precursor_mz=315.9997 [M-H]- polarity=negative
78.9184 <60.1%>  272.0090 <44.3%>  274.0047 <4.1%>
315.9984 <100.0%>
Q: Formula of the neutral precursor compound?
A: C12H13BrFNO3
Q: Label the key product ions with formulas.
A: 272.0090 C11H12BrFNO-, 78.9184 Br-
Q: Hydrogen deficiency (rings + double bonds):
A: 6
Q: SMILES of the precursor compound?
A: CC(C)(F)CNC(=O)c1cc(Br)cc(C(=O)O)c1
Q: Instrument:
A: Bruker timsTOF Pro 2
Q: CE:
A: 20 eV
Q: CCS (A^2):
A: 169.0
